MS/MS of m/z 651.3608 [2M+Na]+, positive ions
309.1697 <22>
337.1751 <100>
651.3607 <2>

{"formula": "C16H22N6O", "smiles": "C(CC(=O)Nc1ncn(C2CCCCC2)n1)C1(CCC#C)N=N1", "instrument": "Bruker timsTOF Pro 2", "collision_energy": "20 eV", "ccs": "262.2"}
